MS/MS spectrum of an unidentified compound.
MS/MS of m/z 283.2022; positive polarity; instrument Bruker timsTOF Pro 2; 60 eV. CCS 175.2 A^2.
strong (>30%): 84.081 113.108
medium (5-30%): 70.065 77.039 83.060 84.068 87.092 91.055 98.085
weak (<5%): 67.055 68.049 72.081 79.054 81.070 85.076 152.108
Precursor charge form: [M+H]+
Which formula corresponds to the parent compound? C15H26N2O3
Structure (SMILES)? CC(CC(=O)O)N1CCN(C(=O)CCC2CCC2)CC1
